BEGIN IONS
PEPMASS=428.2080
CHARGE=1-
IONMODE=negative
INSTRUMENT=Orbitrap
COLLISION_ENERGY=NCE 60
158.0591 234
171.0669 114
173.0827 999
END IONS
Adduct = [M-H]-
Formula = C25H27N5O2
Smiles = Cn1cnnc1-c1cccc(NC(=O)C2CC3CCCCC3N2C(=O)c2ccccc2)c1
